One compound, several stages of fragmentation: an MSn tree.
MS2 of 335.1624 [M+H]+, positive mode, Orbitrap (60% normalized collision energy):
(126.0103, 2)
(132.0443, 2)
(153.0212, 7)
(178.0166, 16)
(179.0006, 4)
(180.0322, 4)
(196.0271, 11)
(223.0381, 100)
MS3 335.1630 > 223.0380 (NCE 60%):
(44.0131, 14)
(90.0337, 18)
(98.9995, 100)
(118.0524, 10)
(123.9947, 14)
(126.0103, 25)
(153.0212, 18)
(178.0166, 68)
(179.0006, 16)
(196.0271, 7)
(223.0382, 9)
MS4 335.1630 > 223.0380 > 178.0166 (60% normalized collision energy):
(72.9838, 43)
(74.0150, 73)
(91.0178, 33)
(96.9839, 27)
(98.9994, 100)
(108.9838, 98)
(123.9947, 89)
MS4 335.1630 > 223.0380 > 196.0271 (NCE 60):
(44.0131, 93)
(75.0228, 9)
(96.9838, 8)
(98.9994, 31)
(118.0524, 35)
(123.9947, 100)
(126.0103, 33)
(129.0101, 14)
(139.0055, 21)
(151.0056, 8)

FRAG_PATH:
C17H24ClN4O+ -(C8H16)-> C9H8ClN4O+ -(CH3NO)-> C8H5ClN3+
C17H24ClN4O+ -(C8H16)-> C9H8ClN4O+ -(CHN)-> C8H7ClN3O+
MolecularFormula:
C17H23ClN4O
Deduced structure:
Clc1ccc(-n2cnnc2)cc1C(=O)NC(C)(C)CC(C)(C)C
Putative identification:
2-chloro-N-(1,1,3,3-tetramethylbutyl)-5-(4H-1,2,4-triazol-4-yl)benzamide
